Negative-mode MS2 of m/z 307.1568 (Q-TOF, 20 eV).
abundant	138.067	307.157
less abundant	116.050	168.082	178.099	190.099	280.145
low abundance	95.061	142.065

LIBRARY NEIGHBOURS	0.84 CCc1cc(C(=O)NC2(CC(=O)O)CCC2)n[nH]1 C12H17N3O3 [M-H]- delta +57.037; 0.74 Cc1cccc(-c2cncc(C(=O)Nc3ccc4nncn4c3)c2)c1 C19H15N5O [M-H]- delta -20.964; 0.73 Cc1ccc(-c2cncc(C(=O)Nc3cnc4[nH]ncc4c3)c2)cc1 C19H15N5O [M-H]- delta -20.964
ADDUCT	[M-H]-
FORMULA	C18H20N4O
FRAGMENTS	280.145 C17H18N3O-, 190.099 C10H12N3O-, 178.099 C9H12N3O-, 138.067 C6H8N3O-, 116.050 C8H6N-
NEUTRAL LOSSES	CHN (hydrogen cyanide) to 280.145
SMILES	Cc1[nH]nc(C(=O)N2CCCC2C(C#N)c2ccccc2)c1C
